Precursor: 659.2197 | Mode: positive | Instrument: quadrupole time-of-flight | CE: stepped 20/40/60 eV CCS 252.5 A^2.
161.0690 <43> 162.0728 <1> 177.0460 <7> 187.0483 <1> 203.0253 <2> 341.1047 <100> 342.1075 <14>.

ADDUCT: [2M+Na]+
FORMULA: C15H18N4O2S
FRAGMENTS: 177.0460 C7H10N2NaS+, 161.0690 C7H10N2NaO+
SMILES: COc1ccc(C)nc1NC(=O)NCc1nc(C2CC2)cs1
NAME: 3-[(4-cyclopropyl-1,3-thiazol-2-yl)methyl]-1-(3-methoxy-6-methylpyridin-2-yl)urea
